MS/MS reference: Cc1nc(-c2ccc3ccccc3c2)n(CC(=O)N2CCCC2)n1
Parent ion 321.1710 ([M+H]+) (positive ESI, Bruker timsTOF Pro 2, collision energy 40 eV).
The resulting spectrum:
(70.066, 4%)|(84.081, 100%)|(99.092, 4%)|(112.076, 23%)|(127.087, 2%)|(153.058, 14%)|(154.066, 13%)|(181.077, 14%)|(222.103, 14%)|(250.098, 24%)|(321.172, 62%)
Collision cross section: 185.0
